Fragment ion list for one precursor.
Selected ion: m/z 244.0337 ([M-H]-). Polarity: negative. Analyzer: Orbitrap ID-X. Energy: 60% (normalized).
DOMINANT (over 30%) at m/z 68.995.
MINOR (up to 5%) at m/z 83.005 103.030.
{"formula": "C9H6F3N3O2", "smiles": "Cn1c(C(F)(F)F)nc2cncc(C(=O)O)c21"}
